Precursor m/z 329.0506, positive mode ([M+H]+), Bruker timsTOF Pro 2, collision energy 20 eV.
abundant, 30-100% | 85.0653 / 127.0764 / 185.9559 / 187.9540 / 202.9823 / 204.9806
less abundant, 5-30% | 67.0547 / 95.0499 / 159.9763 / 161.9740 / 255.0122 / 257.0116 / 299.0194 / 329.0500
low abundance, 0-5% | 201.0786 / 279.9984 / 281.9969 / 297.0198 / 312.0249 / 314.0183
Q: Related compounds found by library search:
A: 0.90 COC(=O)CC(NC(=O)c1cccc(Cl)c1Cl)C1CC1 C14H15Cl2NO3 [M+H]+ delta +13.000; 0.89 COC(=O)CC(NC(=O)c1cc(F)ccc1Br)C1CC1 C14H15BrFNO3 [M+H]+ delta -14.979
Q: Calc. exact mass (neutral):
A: 328.0423
Q: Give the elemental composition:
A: C13H17BrN2O3
Q: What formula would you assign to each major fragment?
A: 255.0122 C10H12BrN2O+; 202.9823 C6H8BrN2O+; 185.9559 C6H5BrNO+; 159.9763 C5H7BrN+; 127.0764 C7H11O2+; 95.0499 C6H7O+; 85.0653 C5H9O+; 67.0547 C5H7+
Q: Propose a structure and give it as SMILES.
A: COC(=O)CC(NC(=O)c1cc(Br)cn1C)C1CC1
